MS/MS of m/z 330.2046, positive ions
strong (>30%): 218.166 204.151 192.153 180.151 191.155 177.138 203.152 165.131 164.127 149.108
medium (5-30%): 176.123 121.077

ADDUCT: [M+H]+
CANDIDATE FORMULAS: C18H26F3NO (+2.0 ppm), C16H23N7O (+2.8 ppm), C16H31N3S2 (+4.2 ppm), C13H27N7OS (-7.5 ppm); 23 CHNOPSFCl formulas within 10 ppm
FORMULA: C16H23N7O
FRAGMENTS: 218.166 C13H20N3+, 204.151 C12H18N3+, 180.151 C10H18N3+
SMILES: c1(C(N)=O)cn(C2CN(c3cc(C(C)C)nc(C(C)C)n3)C2)nn1
INSTRUMENT: Bruker timsTOF Pro 2
COLLISION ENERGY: 40 eV
CCS: 191.8
